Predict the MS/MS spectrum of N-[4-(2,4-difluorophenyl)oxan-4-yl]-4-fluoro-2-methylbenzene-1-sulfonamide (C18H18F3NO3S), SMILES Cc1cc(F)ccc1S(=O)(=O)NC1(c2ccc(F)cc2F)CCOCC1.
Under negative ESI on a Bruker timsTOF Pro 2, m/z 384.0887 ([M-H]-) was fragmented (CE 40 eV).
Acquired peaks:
strong (>30%): 240.050 [C11H11FNO2S-]
medium (5-30%): 123.061 113.021 [C6H3F2-] 93.014 [C6H2F-]
weak (<5%): 176.088 [C11H11FN-]
Collision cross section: 174.4
